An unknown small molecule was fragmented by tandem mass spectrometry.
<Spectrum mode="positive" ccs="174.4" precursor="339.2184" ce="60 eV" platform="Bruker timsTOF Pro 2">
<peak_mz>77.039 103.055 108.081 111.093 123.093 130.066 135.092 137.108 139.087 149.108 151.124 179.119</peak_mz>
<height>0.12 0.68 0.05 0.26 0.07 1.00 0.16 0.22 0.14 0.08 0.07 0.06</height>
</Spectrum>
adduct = [M+H]+
neutral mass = 338.2107
precursor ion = C20H27N4O+
fragments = 137.108 C8H13N2+, 135.092 C8H11N2+, 130.066 C9H8N+, 111.093 C6H11N2+, 103.055 C8H7+
diagnostic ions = 77.039 = phenyl
formula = C20H26N4O
rdbe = 10
groups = secondary amine, nitrile, benzene ring, pyrazole
smiles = Cc1nn(C)c(C)c1C1OCCC1CNC(C)c1ccc(C#N)cc1
name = 4-[1-({[2-(1,3,5-trimethyl-1H-pyrazol-4-yl)oxolan-3-yl]methyl}amino)ethyl]benzonitrile
